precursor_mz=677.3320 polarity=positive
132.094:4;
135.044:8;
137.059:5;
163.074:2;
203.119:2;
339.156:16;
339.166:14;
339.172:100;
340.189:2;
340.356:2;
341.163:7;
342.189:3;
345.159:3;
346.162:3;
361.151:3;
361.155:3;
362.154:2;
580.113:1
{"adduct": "[2M+H]+", "formula": "C20H22N2O3", "rdbe": "11", "smiles": "COc1cccc2c1OCC(NC(=O)c1ccc3c(n1)CCCC3)C2", "name": "N-(8-methoxy-3,4-dihydro-2H-1-benzopyran-3-yl)-5,6,7,8-tetrahydroquinoline-2-carboxamide", "instrument": "Bruker timsTOF Pro 2", "collision_energy": "stepped 20/40/60 eV", "ccs": "248.2"}
